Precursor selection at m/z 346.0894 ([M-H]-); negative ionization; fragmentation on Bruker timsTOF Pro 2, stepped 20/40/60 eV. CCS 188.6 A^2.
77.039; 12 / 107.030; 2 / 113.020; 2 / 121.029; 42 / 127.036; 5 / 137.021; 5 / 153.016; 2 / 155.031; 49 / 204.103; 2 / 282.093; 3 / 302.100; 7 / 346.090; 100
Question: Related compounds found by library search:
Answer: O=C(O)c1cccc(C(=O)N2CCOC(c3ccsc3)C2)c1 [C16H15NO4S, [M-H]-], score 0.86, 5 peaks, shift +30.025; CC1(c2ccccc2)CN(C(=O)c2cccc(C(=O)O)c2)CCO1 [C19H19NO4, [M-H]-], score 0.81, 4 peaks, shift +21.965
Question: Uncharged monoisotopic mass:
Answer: 347.0969
Question: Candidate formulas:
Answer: C18H15F2NO4 (-0.7 ppm), C19H16F3NS (+3.2 ppm), C10H16F3N3O7 (+7.6 ppm); 86 CHNOPSFCl formulas within 10 ppm
Question: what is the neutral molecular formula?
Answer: C18H15F2NO4
Question: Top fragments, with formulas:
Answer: 155.031 C8H5F2O-, 121.029 C7H5O2-, 77.039 C6H5-
Question: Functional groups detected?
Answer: carboxylic acid, amide, benzene ring, morpholine, aryl fluoride
Question: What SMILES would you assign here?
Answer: O=C(O)c1cccc(C(=O)N2CCOC(c3ccc(F)c(F)c3)C2)c1
